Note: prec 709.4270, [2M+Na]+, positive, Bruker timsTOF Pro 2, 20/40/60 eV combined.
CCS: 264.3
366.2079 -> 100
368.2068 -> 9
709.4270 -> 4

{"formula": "C18H33NO3S", "fragments": "366.2079 C18H33NNaO3S+"}
